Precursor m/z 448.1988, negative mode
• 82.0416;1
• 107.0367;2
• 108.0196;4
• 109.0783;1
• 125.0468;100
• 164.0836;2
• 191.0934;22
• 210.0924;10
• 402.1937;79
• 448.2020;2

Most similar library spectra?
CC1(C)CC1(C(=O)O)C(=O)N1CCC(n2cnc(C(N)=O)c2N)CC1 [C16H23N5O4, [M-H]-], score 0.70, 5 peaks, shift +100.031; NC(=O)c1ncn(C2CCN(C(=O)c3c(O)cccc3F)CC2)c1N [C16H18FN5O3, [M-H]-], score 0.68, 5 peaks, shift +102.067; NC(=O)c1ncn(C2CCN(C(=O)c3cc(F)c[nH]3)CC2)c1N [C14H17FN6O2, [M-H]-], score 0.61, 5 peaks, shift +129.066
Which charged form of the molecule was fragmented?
[M+HCOO]-
What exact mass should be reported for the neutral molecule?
403.2008
Elemental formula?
C23H25N5O2
Characteristic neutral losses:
CH2O2 (formic acid from the adduct) to 402.1937
Q: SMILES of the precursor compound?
NC(=O)c1ncn(C2CCN(C(=O)C3CC3c3ccc4ccccc4c3)CC2)c1N
Which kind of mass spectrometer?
Bruker timsTOF Pro 2
CE:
20/40/60 eV combined
Collision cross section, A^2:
218.5
